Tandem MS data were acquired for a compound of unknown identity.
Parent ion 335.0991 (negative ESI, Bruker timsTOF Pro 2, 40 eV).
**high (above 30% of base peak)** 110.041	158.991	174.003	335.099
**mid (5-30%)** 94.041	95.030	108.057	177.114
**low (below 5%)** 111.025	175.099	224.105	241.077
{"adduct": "[M-H]-", "neutral_mass": "336.1056", "precursor_ion": "C15H16FN4O2S-", "formula": "C15H17FN4O2S", "rdbe": "9", "smiles": "C1CCC(NS(=O)(=O)c2cccc(F)c2)CN1c1cnccn1"}
